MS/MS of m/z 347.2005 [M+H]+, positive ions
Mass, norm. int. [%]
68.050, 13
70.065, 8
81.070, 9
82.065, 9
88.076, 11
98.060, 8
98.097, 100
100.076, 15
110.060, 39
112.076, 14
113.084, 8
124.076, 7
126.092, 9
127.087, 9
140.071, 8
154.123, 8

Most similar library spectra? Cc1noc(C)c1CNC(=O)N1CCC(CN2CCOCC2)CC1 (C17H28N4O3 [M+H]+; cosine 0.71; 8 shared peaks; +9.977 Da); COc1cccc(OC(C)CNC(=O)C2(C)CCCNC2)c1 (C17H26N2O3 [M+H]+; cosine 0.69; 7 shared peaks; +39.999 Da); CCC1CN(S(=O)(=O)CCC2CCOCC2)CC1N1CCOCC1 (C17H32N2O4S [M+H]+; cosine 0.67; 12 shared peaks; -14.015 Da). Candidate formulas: C16H30N2O4S (+1.7 ppm), C13H29ClF2N4O2 (-4.3 ppm), C9H27FN8O3S (+6.2 ppm), C18H28F2O4 (-6.8 ppm); 36 CHNOPSFCl formulas within 10 ppm. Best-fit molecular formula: C16H30N2O4S. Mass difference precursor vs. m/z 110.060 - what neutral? C10H23NO3S. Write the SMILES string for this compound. CCC1CN(C(=O)CS(=O)(=O)CC(C)C)CC1N1CCOCC1. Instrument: Bruker timsTOF Pro 2. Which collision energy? 60 eV. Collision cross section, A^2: 176.8.
